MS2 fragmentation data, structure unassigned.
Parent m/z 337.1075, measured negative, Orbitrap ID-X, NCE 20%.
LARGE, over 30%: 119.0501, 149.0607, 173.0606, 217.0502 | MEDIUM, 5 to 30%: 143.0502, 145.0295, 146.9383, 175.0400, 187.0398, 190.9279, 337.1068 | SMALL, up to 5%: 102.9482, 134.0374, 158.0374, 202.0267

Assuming [M-H]-, what neutral mass results? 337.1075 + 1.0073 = 338.1148 Da.
With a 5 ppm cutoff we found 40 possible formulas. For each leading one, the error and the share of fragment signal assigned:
C14H19N4O4P +1.1 ppm, 94%
C18H20F2O2S -1.3 ppm, 94%
C20H18O5 -1.9 ppm, 94%
C13H15FN6O4 +2.6 ppm, 94%
Coverage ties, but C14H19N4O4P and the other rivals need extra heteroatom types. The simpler C20H18O5 is right (-1.9 ppm; RDBE 12).
Sub-formulas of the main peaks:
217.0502 C12H9O4-, loss of C8H8O
187.0398 C11H7O3-, loss of C9H10O2
175.0400 C10H7O3-, loss of C10H10O2
173.0606 C11H9O2-, loss of C9H8O3
149.0607 C9H9O2-, loss of C11H8O3
145.0295 C9H5O2-, loss of C11H12O3
143.0502 C10H7O-, loss of C10H10O4
119.0501 C8H7O-, loss of C12H10O4
Taken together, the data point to Demethoxycurcumin (C20H18O5; COc1cc(C=CC(=O)CC(=O)C=Cc2ccc(O)cc2)ccc1O).
Without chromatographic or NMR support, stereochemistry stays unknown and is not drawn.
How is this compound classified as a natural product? Shikimates and Phenylpropanoids / Diarylheptanoids
Source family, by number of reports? Zingiberaceae
